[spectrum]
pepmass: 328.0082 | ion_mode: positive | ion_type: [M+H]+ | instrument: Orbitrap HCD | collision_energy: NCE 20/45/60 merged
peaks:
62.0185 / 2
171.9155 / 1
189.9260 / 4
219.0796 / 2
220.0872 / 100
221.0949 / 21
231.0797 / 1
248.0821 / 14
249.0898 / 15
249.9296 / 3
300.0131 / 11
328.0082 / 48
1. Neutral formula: C15H10BrN3O
2. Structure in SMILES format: c1ccnc2c1NC(=O)Cc1c-2[nH]c2ccc(Br)cc12
3. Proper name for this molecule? 1-Azakenpaullone
